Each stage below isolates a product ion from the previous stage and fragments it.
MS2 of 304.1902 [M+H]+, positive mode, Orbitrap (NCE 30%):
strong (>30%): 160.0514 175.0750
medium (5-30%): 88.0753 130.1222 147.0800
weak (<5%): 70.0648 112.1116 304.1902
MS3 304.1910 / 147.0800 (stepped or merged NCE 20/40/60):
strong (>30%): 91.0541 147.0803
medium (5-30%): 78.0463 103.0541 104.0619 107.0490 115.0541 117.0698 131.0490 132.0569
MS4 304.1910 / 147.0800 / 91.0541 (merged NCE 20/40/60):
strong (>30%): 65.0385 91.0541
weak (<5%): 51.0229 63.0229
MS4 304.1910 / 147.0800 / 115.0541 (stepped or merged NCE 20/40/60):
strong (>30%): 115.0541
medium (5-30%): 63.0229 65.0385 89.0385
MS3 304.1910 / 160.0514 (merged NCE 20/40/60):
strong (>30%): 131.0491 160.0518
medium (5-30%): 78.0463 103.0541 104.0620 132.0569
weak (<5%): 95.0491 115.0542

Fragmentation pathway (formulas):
C18H26NO3+, minus C8H15NO2 gives C10H11O+, minus C3H4O gives C7H7+
C18H26NO3+, minus C8H15NO2 gives C10H11O+, minus CH4O gives C9H7+
C18H26NO3+, minus C8H18NO gives C10H8O2+
formula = C18H25NO3
smiles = COc1ccc(C2CC2C(=O)N2CCC(C)OC(C)C2)cc1
